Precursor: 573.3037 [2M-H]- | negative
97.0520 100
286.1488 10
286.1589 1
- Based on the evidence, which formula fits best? C12H19F2N5O
- Fragment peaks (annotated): 286.1488 C12H18F2N5O-, 97.0520 C3H5N4-
- What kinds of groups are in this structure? urea
- Output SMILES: Cn1nncc1NC(=O)NCCC1CCC(F)(F)CC1
- Which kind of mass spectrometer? Bruker timsTOF Pro 2
- Collision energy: 60 eV
- CCS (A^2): 229.3
